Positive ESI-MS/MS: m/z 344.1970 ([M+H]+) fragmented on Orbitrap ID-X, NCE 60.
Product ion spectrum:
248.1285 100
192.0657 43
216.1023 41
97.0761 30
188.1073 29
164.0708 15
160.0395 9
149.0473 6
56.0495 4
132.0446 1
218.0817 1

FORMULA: C19H25N3O3
SMILES: COC(=O)C1=C(C)NC2=C(C(=O)CC(C)(C)C2)C1c1cnn(C)c1C
NAME: methyl 4-(1,5-dimethyl-1H-pyrazol-4-yl)-2,7,7-trimethyl-5-oxo-1,4,5,6,7,8-hexahydro-3-quinolinecarboxylate
